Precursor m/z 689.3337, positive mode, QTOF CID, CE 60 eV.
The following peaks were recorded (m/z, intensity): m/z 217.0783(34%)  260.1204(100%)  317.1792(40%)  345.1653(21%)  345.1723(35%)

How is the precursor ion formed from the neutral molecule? [2M+H]+
Assigned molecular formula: C18H21FN4O2
What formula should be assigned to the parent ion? C36H43F2N8O4+
Identify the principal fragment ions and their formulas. 345.1723 C18H22FN4O2+
